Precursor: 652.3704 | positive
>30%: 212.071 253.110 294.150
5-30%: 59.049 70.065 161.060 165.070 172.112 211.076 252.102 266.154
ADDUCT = [M+H]+
FORMULA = C34H53NO11
PRECURSOR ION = C34H54NO11+
FRAGMENTS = 294.150 C19H20NO2+; 253.110 C16H15NO2+; 212.071 C13H10NO2+; 211.076 C14H11O2+; 59.049 C3H7O+
CLASS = Phenanthrenes and derivatives
SMILES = C=CCN1CCC23c4c5ccc(O)c4OC2C(OCCOCCOCCOCCOCCOCCOCCOC)CCC3(O)C1C5
NAME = Naloxegol
INSTRUMENT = Orbitrap ID-X
COLLISION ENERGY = NCE 60%
